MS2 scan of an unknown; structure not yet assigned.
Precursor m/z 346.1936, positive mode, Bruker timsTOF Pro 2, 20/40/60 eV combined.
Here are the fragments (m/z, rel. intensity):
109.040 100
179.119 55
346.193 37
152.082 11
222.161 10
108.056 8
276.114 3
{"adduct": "[M+H]+", "formula": "C19H24FN3O2", "smiles": "CCC(CC)n1nc(C(=O)N2CCOc3ccc(F)cc3C2)cc1C"}
